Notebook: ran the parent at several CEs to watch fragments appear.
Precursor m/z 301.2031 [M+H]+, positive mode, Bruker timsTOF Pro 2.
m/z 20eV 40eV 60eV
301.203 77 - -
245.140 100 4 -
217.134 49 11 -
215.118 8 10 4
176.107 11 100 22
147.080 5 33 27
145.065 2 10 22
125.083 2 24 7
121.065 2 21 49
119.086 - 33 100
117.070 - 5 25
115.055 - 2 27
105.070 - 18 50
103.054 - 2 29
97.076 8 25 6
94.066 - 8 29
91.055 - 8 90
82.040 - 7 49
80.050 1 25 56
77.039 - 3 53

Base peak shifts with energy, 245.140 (C13H17N4O+) first, then 119.086 (C9H11+) at the top of the ramp.
Question: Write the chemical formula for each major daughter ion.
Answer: 245.140 C13H17N4O+, 176.107 C11H14NO+, 147.080 C10H11O+, 145.065 C10H9O+, 125.083 C5H9N4+, 121.065 C8H9O+, 119.086 C9H11+, 117.070 C9H9+
Question: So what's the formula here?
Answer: C17H24N4O
Question: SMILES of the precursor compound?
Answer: Cc1ccc2c(c1)CN(Cc1cn(C(C)(C)C)nn1)CCO2
Question: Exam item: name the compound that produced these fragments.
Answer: 4-[(1-tert-butyl-1H-1,2,3-triazol-4-yl)methyl]-7-methyl-2,3,4,5-tetrahydro-1,4-benzoxazepine
